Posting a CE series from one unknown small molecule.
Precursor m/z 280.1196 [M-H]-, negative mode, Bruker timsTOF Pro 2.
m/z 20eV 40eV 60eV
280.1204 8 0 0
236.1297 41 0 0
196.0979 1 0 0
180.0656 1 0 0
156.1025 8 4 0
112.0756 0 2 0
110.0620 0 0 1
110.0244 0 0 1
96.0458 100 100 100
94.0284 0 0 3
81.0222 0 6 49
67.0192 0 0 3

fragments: 236.1297 C13H18NO3-; 96.0458 C5H6NO-; 81.0222 C4H3NO-
formula: C14H19NO5
smiles: CC1CCC(CCC(=O)NCc2ccc(C(=O)O)o2)O1
name: 5-{[3-(5-methyloxolan-2-yl)propanamido]methyl}furan-2-carboxylic acid
